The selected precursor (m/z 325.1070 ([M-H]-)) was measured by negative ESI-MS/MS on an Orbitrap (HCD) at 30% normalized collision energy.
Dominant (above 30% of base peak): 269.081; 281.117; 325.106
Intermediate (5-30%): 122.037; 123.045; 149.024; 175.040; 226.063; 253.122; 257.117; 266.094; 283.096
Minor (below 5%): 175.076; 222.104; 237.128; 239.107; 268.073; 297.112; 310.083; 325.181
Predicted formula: C19H18O5. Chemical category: Phenylpropanoids and polyketides > Depsides and depsidones. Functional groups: lactone, phenol, benzene ring. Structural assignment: c1(C(C)=CC)cc(O)c(C)c2c1Oc1cc(O)cc(C)c1C(=O)O2. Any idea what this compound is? Unguinol. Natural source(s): Aspergillus unguis.
